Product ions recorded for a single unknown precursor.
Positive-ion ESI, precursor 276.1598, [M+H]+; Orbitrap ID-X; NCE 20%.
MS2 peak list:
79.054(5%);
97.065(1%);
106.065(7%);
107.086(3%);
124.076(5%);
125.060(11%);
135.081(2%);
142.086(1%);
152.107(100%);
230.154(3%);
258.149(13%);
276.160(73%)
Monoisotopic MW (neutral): 275.1521. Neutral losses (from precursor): H2O (water) to 258.149. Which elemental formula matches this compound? C16H21NO3. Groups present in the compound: carboxylic acid, amide. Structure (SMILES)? O=C(O)C1CC=CC(NC(=O)C2CC3C=CC2CC3)C1.
